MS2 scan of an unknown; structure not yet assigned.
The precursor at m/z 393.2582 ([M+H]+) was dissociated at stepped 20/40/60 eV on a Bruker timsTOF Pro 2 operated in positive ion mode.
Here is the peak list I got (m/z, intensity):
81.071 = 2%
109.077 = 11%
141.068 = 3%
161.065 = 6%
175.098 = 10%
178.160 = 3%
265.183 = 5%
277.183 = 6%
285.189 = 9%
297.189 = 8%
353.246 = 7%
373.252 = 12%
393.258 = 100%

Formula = C20H30F2N6
Smiles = Cc1cc(C)n(Cc2nnc(N3CCC4(CCCCC4)CC3)n2CC(F)F)n1
